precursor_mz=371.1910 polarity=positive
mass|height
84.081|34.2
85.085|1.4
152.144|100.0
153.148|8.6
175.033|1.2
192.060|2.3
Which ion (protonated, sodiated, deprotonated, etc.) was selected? [M+H]+
Suggest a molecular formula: C20H26N4OS
Key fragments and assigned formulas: 152.144 C10H18N+; 84.081 C5H10N+
Functional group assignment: amide; tertiary amine; benzene ring; piperidine
Compound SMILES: O=C(NCc1nnc(-c2ccccc2)s1)C1CCCCN1C1CCCC1
Which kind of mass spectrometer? Bruker timsTOF Pro 2
Which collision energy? 40 eV
Collision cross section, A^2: 192.2
